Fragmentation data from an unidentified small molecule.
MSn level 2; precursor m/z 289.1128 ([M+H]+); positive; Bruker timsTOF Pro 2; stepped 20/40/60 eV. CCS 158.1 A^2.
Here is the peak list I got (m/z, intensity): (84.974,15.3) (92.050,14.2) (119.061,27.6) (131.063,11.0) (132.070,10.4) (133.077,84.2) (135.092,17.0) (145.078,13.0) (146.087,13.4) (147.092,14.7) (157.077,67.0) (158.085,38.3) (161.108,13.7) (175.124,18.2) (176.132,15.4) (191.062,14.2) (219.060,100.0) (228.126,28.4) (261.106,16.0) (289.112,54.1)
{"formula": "C14H16N4OS", "groups": "amide, aniline nitrogen, benzene ring", "smiles": "CC1CCN(C)c2ccccc2N1C(=O)c1csnn1"}
